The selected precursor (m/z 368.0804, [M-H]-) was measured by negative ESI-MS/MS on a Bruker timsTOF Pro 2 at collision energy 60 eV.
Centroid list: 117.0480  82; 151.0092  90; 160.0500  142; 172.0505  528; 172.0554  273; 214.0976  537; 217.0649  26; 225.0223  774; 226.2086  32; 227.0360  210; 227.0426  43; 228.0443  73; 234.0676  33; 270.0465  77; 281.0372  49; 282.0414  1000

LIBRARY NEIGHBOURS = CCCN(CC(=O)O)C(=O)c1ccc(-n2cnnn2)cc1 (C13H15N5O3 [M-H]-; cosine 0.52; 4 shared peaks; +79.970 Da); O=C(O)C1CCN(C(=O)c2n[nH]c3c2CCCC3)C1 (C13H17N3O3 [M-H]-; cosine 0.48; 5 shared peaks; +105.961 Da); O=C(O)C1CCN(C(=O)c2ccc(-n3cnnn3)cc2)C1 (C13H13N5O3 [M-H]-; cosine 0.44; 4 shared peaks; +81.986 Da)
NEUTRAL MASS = 369.0880
CANDIDATE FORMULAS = C19H16ClN3O3 (-0.9 ppm), C18H13F2N5S (+4.6 ppm), C17H15N5O3S (-5.1 ppm), C25H11N3O (-6.9 ppm); 122 CHNOPSFCl formulas within 10 ppm
FORMULA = C19H16ClN3O3
GROUPS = carboxylic acid; amide; benzene ring; pyrrolidine; imidazole; aryl chloride
SMILES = O=C(O)C1CCN(C(=O)c2ccc3ncn(-c4ccc(Cl)cc4)c3c2)C1
